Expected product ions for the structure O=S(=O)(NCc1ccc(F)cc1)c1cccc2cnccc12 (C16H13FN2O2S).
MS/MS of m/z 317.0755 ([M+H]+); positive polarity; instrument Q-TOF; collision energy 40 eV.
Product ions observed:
103.0547[5] 109.0453[47] 117.0580[10] 118.0653[8] 124.0565[13] 128.0502[4] 129.0579[89] 130.0654[54] 144.0688[11] 145.0528[14] 146.0607[100] 209.0390[6]
